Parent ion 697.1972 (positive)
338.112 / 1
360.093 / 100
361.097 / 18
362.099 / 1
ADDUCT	[2M+Na]+
NEUTRAL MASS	337.1038
FORMULA	C16H14F3N3O2
PRECURSOR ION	C32H28F6N6NaO4+
INSTRUMENT	Bruker timsTOF Pro 2
COLLISION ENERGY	20/40/60 eV combined
CCS	257.6
